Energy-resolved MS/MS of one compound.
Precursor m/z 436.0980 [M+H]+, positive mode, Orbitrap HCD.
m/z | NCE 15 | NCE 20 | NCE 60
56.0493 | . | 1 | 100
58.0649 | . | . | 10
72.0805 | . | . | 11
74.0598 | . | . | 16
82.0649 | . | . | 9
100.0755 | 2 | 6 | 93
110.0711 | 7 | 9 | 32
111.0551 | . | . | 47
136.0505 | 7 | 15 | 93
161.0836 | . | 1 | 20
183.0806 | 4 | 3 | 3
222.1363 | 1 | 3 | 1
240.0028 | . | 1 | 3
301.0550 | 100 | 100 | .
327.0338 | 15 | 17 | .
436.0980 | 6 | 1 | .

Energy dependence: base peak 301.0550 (C12H18BrN2O2+) at low CE -> 56.0493 (C3H6N+) at high CE.
Peak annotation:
327.0338 C13H16BrN2O3+, 301.0550 C12H18BrN2O2+, 136.0505 C6H6N3O+, 110.0711 C5H8N3+, 100.0755 C5H10NO+, 74.0598 C3H8NO+, 72.0805 C4H10N+, 56.0493 C3H6N+
Molecular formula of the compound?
C18H22BrN5O3
Predicted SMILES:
Cc1cnc(NC(=O)Nc2cc(Br)c(C)cc2OCC2CNCCO2)cn1
Structure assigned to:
Rabusertib
